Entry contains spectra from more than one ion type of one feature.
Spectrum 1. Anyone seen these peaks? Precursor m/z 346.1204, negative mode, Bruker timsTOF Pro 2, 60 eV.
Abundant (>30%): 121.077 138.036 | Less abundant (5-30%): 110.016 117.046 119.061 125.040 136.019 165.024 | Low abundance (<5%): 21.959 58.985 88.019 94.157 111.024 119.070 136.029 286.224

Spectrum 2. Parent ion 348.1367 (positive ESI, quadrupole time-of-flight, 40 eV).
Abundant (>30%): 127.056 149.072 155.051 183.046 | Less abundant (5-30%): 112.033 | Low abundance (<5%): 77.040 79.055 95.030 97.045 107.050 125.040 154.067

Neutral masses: 347.1277 from 346.1204 as [M-H]-; 347.1294 from 348.1367 as [M+H]+.
FORMULA: C17H18FN3O4
FRAGMENTS: from the [M+H]+ precursor, 183.046 C9H8FO3+, 155.051 C8H8FO2+, 154.067 C8H9FNO+, 127.056 C7H8FO+
SMILES: COc1ccc(C(NC(=O)c2n[nH]c3c2CCCC3)C(=O)O)cc1F
